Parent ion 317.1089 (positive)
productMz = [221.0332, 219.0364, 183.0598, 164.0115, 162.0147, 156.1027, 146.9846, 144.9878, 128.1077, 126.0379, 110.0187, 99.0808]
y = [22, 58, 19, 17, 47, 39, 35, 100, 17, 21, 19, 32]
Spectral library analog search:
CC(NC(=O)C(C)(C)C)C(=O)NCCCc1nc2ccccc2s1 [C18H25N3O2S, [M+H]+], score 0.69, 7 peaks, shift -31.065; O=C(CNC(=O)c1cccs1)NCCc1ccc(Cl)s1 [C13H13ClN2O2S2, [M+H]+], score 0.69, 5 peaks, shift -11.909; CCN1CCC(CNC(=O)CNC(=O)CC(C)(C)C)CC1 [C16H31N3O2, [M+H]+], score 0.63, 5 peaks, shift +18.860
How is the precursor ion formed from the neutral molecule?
[M+H]+
From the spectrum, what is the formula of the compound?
C14H21ClN2O2S
Report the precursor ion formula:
C14H22ClN2O2S+
Substructures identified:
amide; thiophene; aryl chloride
Compound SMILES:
CC(C)(C)CC(=O)NCC(=O)NCCc1ccc(Cl)s1
Instrument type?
Bruker timsTOF Pro 2
Collision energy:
stepped 20/40/60 eV
Collision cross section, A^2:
176.9
